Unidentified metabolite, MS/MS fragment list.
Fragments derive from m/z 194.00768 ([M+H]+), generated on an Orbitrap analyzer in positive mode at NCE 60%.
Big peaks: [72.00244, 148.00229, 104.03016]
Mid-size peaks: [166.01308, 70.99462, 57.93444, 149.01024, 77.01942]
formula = C6H5F2NO2S
smiles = Cc1csc(C(F)(F)C(=O)O)n1
